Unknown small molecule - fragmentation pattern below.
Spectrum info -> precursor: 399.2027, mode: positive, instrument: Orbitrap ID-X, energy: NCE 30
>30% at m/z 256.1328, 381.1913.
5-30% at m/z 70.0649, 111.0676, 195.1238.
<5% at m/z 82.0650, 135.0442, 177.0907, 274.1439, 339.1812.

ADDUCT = [M+H]+
FORMULA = C21H26N4O4
SMILES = CC(=O)Nc1cnn(C2CCN(C(=O)COc3cccc4c3OC(C)(C)C4)C2)c1
